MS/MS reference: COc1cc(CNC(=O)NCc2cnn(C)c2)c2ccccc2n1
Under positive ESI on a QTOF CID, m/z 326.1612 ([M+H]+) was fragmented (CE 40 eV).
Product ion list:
95.061(261) (C5H7N2+)
109.077(45)
128.050(24) (C9H6N+)
140.050(67) (C10H6N+)
152.083(128) (C7H10N3O+)
155.061(62) (C10H7N2+)
160.076(101) (C10H10NO+)
183.056(224) (C11H7N2O+)
187.088(380) (C11H11N2O+)
189.102(22) (C11H13N2O+)
200.059(75)
215.082(999) (C12H11N2O2+)
Collision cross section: 175.1
